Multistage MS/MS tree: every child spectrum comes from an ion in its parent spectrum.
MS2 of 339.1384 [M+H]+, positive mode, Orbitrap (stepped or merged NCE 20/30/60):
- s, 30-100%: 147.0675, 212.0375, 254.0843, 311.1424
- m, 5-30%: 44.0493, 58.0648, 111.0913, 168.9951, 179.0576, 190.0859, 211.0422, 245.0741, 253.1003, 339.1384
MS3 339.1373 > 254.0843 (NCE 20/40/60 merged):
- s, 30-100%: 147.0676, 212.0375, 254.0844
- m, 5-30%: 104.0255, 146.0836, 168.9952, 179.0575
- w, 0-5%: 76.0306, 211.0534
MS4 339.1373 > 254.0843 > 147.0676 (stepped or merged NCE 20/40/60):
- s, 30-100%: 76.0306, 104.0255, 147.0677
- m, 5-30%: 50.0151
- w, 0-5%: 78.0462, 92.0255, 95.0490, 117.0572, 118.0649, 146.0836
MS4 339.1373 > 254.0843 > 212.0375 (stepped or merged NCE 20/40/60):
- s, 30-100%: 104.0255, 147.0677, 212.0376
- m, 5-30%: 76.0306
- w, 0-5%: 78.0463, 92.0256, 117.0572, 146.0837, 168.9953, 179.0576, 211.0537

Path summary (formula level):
C16H23N2O4S+ -(C4H7NO)-> C12H16NO3S+ -(C3H7O2S)-> C9H9NO+
C16H23N2O4S+ -(C4H7NO)-> C12H16NO3S+ -(C3H6)-> C9H10NO3S+
FORMULA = C16H22N2O4S
SMILES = CC(C)S(=O)(=O)c1cccc(C(=O)N2CCNC(=O)C2(C)C)c1
